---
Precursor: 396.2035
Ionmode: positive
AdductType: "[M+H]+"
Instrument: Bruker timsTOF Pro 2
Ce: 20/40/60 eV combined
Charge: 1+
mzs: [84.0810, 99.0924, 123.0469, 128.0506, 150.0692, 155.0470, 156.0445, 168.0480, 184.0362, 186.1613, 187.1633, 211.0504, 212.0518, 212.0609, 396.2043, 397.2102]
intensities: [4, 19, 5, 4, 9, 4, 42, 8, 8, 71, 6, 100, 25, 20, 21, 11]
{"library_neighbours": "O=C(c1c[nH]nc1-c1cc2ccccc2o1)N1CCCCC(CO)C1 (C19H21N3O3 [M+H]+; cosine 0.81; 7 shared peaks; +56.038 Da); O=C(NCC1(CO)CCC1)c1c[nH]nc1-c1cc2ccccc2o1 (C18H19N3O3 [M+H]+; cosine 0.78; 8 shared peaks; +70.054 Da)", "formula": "C21H25N5O3", "name": "2-{4-[3-(1-benzofuran-2-yl)-1H-pyrazole-4-carbonyl]piperazin-1-yl}-N-(propan-2-yl)acetamide", "smiles": "CC(C)NC(=O)CN1CCN(C(=O)c2c[nH]nc2-c2cc3ccccc3o2)CC1"}
